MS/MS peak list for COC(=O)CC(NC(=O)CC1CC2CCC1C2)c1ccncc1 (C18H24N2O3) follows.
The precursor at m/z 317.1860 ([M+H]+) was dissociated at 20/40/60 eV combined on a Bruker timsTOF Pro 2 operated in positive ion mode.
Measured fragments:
mass:79.0427 abundance:2 id:C5H5N+ | mass:80.0505 abundance:4 id:C5H6N+ | mass:94.0662 abundance:5 id:C6H8N+ | mass:104.0502 abundance:2 id:C7H6N+ | mass:107.0613 abundance:12 id:C6H7N2+ | mass:108.0688 abundance:7 id:C6H8N2+ | mass:121.0770 abundance:26 id:C7H9N2+ | mass:164.0714 abundance:5 id:C9H10NO2+ | mass:180.0903 abundance:19 id:C9H12N2O2+ | mass:244.1582 abundance:2 id:C15H20N2O+ | mass:257.1660 abundance:15 id:C16H21N2O+ | mass:317.1883 abundance:100 id:C18H25N2O3+
